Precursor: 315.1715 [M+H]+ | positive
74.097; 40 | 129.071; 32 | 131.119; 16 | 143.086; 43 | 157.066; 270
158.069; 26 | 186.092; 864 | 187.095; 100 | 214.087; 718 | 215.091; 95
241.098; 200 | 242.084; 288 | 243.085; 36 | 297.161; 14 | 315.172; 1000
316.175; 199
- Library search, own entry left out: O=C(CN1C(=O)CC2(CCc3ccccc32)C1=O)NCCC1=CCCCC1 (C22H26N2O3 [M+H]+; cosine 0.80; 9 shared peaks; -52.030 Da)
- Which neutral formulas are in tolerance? C18H22N2O3 (+3.8 ppm), C8H20F2N8O3 (+5.0 ppm), C15H26N2O3S (-7.0 ppm), C13H20F2N6O (-7.8 ppm), C23H22O (-9.0 ppm); 36 CHNOPSFCl formulas within 10 ppm
- What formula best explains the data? C18H22N2O3
- Which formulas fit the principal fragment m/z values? 242.084 C14H12NO3+; 214.087 C13H12NO2+; 186.092 C12H12NO+
- State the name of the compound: 2-{2',5'-dioxo-2,3-dihydrospiro[indene-1,3'-pyrrolidin]-1'-yl}-N-(2-methylpropyl)acetamide
- Translate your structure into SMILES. CC(C)CNC(=O)CN1C(=O)CC2(CCc3ccccc32)C1=O
- Instrument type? Bruker timsTOF Pro 2
- Collision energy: 20 eV
- Collision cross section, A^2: 176.9
